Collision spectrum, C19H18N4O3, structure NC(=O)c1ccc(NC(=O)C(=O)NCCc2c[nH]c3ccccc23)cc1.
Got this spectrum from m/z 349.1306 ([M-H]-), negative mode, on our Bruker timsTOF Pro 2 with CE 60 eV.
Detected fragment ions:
abundant [>30%]: 92.0510; 117.0461; 135.0566
Ion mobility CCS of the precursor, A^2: 190.0
